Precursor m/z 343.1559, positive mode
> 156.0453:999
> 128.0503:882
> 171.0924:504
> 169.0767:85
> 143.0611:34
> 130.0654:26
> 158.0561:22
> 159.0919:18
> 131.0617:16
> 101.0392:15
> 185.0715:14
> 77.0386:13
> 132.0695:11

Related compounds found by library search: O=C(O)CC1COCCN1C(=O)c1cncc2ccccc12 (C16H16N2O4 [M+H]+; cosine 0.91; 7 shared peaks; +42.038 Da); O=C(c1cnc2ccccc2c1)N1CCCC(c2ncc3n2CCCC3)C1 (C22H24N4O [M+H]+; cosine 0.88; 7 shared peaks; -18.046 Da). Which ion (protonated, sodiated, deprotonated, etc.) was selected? [M+H]+. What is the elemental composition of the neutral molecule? C21H18N4O. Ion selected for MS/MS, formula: C21H19N4O+. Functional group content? amide; benzene ring; pyridine; imidazole. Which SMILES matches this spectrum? O=C(NCc1nc2ccccc2n1C1CC1)c1cncc2ccccc12. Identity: N-[(1-cyclopropyl-1H-1,3-benzodiazol-2-yl)methyl]isoquinoline-4-carboxamide. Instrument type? Bruker timsTOF Pro 2. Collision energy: 40 eV. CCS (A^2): 186.2.
